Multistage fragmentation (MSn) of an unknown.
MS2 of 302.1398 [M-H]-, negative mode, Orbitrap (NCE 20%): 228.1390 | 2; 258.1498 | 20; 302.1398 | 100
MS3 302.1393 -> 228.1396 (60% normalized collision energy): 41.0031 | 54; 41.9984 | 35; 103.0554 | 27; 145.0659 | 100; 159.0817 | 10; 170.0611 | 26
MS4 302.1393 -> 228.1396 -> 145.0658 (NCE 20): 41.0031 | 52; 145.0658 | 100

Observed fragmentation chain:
C17H20NO4- -(C2H2O3)-> C15H18NO- -(C5H9N)-> C10H9O-
Formula	C17H21NO4
Smiles	O1CCC(NC(=O)c2ccc(C3CCC3)cc2)(C(=O)O)CC1
